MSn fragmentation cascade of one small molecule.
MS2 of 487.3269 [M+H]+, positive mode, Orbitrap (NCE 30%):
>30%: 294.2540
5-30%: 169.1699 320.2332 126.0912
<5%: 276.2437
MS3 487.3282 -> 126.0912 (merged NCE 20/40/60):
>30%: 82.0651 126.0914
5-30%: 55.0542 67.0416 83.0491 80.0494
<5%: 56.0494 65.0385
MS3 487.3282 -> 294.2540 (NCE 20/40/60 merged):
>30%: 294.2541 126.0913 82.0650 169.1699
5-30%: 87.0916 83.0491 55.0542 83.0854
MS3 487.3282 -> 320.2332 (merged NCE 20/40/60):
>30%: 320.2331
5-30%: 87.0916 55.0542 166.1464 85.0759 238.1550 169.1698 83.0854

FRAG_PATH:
C27H43N4O4+ -(C20H31N3O3)-> C7H12NO+
C27H43N4O4+ -(C10H11NO3)-> C17H32N3O+
C27H43N4O4+ -(C9H13NO2)-> C18H30N3O2+
formula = C27H42N4O4
smiles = C(=O)(CC1CCN(C(=O)c2[nH]c(C)c(C(=O)OCC)c2C)CC1)N1CCN(C2CCCCC2)CC1
